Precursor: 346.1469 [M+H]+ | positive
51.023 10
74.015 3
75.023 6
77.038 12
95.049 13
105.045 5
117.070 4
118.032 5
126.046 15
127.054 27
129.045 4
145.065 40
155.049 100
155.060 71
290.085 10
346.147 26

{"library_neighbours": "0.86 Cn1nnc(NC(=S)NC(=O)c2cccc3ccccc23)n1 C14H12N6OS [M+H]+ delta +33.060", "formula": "C19H23NO3S", "fragments": "290.085 C15H16NO3S+, 155.049 C11H7O+, 127.054 C10H7+, 126.046 C10H6+, 118.032 C4H8NOS+, 77.038 C6H5+, 51.023 C4H3+", "diagnostic_ions": "77.038 = phenyl", "smiles": "CC(C)(C)S(=O)(=O)C1CCN(C(=O)c2ccc3ccccc3c2)C1", "instrument": "Orbitrap ID-X, MSn scans merged into one pseudo-MS2", "collision_energy": "stepped or merged NCE 20/30/40/60"}
